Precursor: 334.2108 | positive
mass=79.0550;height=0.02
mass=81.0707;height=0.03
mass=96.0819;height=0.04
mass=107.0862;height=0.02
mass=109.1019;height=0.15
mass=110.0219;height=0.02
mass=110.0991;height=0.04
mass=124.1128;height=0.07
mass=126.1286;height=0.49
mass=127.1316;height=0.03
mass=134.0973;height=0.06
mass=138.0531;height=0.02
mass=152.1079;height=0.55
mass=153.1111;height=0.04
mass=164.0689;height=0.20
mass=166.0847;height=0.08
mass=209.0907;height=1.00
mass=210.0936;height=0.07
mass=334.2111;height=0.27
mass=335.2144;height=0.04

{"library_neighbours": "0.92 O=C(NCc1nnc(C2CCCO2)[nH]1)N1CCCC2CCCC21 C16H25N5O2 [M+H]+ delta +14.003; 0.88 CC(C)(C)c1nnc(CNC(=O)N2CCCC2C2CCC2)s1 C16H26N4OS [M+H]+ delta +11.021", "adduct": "[M+H]+", "formula": "C16H26F3N3O", "fragments": "209.0907 C8H12F3N2O+, 152.1079 C9H14NO+, 126.1286 C8H16N+", "smiles": "O=C(NCC1CCN(CC(F)(F)F)C1)N1CCCC2CCCC21", "instrument": "Bruker timsTOF Pro 2", "collision_energy": "stepped 20/40/60 eV", "ccs": "173.3"}
